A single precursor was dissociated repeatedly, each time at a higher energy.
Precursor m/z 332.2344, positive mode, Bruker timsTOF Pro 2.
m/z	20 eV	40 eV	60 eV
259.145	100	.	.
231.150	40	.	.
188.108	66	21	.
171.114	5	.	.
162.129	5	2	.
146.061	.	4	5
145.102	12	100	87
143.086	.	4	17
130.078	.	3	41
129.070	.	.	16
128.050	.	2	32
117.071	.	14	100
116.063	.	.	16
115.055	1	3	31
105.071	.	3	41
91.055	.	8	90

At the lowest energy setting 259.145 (C15H19N2O2+) is the base peak; at the highest, 117.071 (C9H9+) is.
How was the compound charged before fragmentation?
[M+H]+
Which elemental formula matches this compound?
C19H29N3O2
Structure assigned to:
N-(butan-2-yl)-2-[(2-methyl-4-phenylpyrrolidine-1-carbonyl)amino]propanamide
Structure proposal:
CCC(C)NC(=O)C(C)NC(=O)N1CC(c2ccccc2)CC1C
